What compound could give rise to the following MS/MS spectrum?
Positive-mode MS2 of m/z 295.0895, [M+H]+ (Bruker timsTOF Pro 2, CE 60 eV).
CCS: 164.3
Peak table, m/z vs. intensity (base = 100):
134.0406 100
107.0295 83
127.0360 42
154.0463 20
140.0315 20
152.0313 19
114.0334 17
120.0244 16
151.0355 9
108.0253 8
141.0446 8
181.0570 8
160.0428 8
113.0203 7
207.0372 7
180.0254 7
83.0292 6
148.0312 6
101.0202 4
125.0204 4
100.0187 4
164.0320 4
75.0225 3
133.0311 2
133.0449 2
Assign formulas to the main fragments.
207.0372 C10H5F2N2O+, 181.0570 C9H7F2N2+, 160.0428 C9H5FN2+, 141.0446 C9H5N2+, 113.0203 C6H3F2+
What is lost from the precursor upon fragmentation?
C4H8O2 (C4H8O2) to 207.0372
What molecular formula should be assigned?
C14H12F2N2O3
Determine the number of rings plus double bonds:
9
Detected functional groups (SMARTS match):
ester, benzene ring, pyrazole, aryl fluoride
Identify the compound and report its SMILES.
O=C(OC1CCOC1)c1c[nH]nc1-c1c(F)cccc1F
